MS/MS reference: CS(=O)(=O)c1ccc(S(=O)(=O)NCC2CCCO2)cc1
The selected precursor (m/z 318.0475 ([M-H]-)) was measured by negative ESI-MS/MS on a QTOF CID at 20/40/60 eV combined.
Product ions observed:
[318.048:100] C12H16NO5S2-
[254.086:63]
[168.012:60] C7H6NO2S-
[170.028:30] C7H8NO2S-
[239.062:17] C11H13NO3S-
[104.051:16]
[155.004:14] C6H5NO2S-
[120.046:9]
[107.038:7]
[91.043:6]
[139.994:6] C6H4O2S-
[155.017:5] C7H7O2S-
[175.099:3]
[63.963:2] O2S-
[64.970:2] HO2S-
[171.012:2]
